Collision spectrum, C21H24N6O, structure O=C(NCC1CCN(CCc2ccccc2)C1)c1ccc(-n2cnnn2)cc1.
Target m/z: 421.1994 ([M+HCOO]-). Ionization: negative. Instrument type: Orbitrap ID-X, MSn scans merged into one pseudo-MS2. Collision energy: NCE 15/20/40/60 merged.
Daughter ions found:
strong (>30%): 117.046 172.051 375.194 [C21H23N6O-]
medium (5-30%): 44.998 116.038 200.083 243.125 [C13H15N4O-] 255.125 347.187
weak (<5%): 90.035 [C6H4N-] 115.030 144.033 186.067 214.098 271.130 [C13H15N6O-]
